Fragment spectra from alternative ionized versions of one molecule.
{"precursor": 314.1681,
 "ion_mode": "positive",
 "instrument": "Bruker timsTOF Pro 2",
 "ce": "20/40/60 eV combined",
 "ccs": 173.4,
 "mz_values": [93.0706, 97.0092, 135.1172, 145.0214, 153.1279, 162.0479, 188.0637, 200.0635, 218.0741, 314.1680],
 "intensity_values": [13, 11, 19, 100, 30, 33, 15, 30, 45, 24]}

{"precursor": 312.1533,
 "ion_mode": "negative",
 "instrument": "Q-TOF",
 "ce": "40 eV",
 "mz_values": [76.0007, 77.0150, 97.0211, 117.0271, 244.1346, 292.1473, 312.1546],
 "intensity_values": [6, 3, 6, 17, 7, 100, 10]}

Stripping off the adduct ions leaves 313.1608 from 314.1681 as [M+H]+; 313.1606 from 312.1533 as [M-H]-.
1. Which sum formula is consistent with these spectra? C15H21F2N3O2
2. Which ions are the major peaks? from the [M-H]- precursor, 292.1473 C15H19FN3O2-; 117.0271 C4H3F2N2-; 97.0211 C4H2FN2-
3. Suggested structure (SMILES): c1(C(F)F)cc(C(=O)NC2CCOC3(CCCCC3)C2)n[nH]1
